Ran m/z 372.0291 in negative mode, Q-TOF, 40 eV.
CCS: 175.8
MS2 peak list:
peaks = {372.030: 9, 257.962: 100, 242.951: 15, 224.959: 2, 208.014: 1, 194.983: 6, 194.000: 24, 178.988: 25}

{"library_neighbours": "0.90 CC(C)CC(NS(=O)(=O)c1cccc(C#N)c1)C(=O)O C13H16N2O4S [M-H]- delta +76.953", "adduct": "[M-H]-", "formula": "C13H15ClF3NO4S", "fragments": "257.962 C7H4ClF3NO2S-; 242.951 C7H3ClF3O2S-; 178.988 C7H3ClF3-", "smiles": "CC1OCCC1(O)CNS(=O)(=O)c1ccc(Cl)c(C(F)(F)F)c1"}
